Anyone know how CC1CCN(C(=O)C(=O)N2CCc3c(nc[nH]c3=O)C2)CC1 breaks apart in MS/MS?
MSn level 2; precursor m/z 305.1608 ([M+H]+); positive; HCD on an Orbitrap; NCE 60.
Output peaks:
high (over 30%):
55.0540 [C4H7+]
mid (5 to 30%):
166.0835 164.0679 [C7H8N4O+] 126.0908 [C7H12NO+] 122.0707 [C6H8N3+] 112.0365 95.0600 [C5H7N2+] 83.0851 [C6H11+]
low (up to 5%):
92.0488 [C6H6N+] 69.0695 [C5H9+]
